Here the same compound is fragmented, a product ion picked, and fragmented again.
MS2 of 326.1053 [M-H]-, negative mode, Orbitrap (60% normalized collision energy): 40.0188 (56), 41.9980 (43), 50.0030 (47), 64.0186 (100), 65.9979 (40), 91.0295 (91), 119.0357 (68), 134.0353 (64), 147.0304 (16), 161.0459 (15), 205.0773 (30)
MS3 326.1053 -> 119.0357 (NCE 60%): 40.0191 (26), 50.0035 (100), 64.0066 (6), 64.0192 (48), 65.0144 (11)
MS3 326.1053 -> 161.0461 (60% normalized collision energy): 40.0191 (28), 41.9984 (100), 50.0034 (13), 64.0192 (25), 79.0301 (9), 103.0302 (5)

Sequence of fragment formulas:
C16H13FN5O2- -(C11H10FNO2)-> C5H3N4-
C16H13FN5O2- -(C9H8FNO)-> C7H5N4O-
1. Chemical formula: C16H14FN5O2
2. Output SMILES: CC(NC(=O)Cc1nnc(-c2cnccn2)o1)c1ccc(F)cc1
3. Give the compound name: N-[1-(4-FLUOROPHENYL)ETHYL]-2-[5-(PYRAZIN-2-YL)-1,3,4-OXADIAZOL-2-YL]ACETAMIDE
